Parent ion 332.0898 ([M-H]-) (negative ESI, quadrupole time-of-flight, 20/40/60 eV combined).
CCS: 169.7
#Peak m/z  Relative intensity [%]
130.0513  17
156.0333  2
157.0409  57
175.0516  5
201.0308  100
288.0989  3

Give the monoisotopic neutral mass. 333.0961. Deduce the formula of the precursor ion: C15H14N3O6-. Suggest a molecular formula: C15H15N3O6. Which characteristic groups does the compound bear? carboxylic acid; amide; benzene ring; morpholine; pyrimidine. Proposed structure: O=C(O)C1COCCN1C(=O)Cn1c(=O)[nH]c2ccccc2c1=O.
